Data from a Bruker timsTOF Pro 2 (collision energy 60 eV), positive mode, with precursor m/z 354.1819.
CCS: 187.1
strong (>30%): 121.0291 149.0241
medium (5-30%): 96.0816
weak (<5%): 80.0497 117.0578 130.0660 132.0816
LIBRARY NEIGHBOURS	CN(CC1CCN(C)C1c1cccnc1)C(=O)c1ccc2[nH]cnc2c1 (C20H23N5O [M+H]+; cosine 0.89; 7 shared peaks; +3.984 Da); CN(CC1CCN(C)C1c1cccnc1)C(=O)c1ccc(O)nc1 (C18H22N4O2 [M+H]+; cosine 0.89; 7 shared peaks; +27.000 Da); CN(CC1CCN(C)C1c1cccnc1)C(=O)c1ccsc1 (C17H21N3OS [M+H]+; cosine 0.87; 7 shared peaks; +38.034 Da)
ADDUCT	[M+H]+
FORMULA	C20H23N3O3
PRECURSOR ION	C20H24N3O3+
SMILES	CN(CC1CCN(C)C1c1cccnc1)C(=O)c1ccc2c(c1)OCO2
